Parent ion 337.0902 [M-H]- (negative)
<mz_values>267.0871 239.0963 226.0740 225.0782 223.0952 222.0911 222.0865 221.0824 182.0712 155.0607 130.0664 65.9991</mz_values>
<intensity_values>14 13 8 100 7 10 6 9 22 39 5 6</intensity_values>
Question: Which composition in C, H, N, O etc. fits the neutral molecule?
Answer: C15H13F3N4O2
Question: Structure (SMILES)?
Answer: c12ncn(CC(O)C(F)(F)F)c(=O)c1cnn2-c1ccccc1C
Question: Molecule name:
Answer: 1-(2-methylphenyl)-5-(3,3,3-trifluoro-2-hydroxypropyl)-1H,4H,5H-pyrazolo[3,4-d]pyrimidin-4-one
Question: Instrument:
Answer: Bruker timsTOF Pro 2
Question: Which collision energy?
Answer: 40 eV
Question: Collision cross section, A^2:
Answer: 184.9
